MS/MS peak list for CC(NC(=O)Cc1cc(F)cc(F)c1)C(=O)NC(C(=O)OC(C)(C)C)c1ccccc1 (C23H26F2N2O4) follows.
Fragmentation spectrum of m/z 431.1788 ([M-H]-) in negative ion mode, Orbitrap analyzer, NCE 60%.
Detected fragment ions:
>30%: 41.9981 [CNO-]; 116.0503 [C8H6N-]; 127.0362 [C7H5F2-]; 203.0823 [C11H11N2O2-] | 5-30%: 97.0404 [C4H5N2O-]; 107.0299 [C7H4F-]; 153.0155 [C8H3F2O-]; 187.0636 [C11H9NO2-]
